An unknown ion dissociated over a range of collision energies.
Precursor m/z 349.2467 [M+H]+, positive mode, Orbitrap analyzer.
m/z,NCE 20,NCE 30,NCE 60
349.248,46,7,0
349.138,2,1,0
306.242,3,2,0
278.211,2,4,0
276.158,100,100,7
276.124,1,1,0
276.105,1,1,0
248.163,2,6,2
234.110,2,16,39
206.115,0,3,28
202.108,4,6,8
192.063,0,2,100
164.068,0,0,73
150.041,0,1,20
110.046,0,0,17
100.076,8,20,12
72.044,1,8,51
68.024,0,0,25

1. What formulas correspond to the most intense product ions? 276.158 C12H18N7O+; 234.110 C9H12N7O+; 206.115 C8H12N7+; 100.076 C5H10NO+; 72.044 C3H6NO+
2. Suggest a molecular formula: C16H28N8O
3. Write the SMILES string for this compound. CCN(CC)C(=O)CN(C#N)c1nc(NC(C)C)nc(NC(C)C)n1
4. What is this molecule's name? 2-[[4,6-bis(isopropylamino)-1,3,5-triazin-2-yl](cyano)amino]-N,N-diethylacetamide
